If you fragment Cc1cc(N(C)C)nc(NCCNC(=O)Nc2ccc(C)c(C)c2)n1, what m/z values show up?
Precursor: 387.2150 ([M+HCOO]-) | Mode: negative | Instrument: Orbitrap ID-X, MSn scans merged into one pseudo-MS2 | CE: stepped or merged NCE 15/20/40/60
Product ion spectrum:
**Abundant** 44.9977
**Less abundant** 220.1201 [C10H14N5O-],41.9983 [CNO-]
**Low abundance** 341.2092 [C18H25N6O-],120.0813 [C8H10N-]
